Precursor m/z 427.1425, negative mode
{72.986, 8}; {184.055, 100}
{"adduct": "[M-H]-", "neutral_mass": "428.1494", "formula": "C19H23F3N4O2S", "precursor_ion": "C19H22F3N4O2S-", "smiles": "n1nc(NC(=O)NC(CCC)c2cccc(C(F)(F)F)c2)sc1C1CCOCC1", "name": "3-[5-(oxan-4-yl)-1,3,4-thiadiazol-2-yl]-1-{1-[3-(trifluoromethyl)phenyl]butyl}urea", "instrument": "Bruker timsTOF Pro 2", "collision_energy": "40 eV", "ccs": "220.0"}
